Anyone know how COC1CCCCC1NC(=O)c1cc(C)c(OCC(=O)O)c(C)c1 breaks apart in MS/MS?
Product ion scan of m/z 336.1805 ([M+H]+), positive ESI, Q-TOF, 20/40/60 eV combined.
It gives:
77.039:46[C6H5+] 91.054:83[C7H7+] 93.070:31[C7H9+] 105.070:27[C8H9+] 120.057:70[C8H8O+] 121.065:69[C8H9O+] 137.060:54[C8H9O2+] 148.052:39[C9H8O2+] 149.060:404[C9H9O2+] 207.066:999[C11H11O4+] 224.093:20[C11H14NO4+] 304.155:99[C17H22NO4+] 336.181:144[C18H26NO5+]
